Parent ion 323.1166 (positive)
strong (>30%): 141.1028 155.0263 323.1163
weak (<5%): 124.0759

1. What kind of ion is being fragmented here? [M+H]+
2. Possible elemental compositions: C13H20ClFN2O4 (-0.7 ppm), C16H19ClN2O3 (+2.8 ppm), C10H20F2O9 (+5.5 ppm), C10H14N10OS (+6.4 ppm), C10H19F4N2O3P (+7.4 ppm); 62 CHNOPSFCl formulas within 10 ppm
3. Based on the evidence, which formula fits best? C16H19ClN2O3
4. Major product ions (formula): 155.0263 C8H8ClO+; 141.1028 C7H13N2O+
5. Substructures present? amide, lactam, methoxy, benzene ring, piperidine, aryl chloride
6. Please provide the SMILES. c1cc(OC)c(CC(=O)N2CCCC3C(=O)NCC32)cc1Cl
7. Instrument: Bruker timsTOF Pro 2
8. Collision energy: 20 eV
